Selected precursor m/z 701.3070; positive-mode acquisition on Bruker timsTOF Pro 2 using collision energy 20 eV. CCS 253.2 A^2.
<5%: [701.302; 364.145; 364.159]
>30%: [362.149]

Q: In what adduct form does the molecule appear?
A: [2M+Na]+
Q: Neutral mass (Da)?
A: 339.1583
Q: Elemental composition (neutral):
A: C19H21N3O3
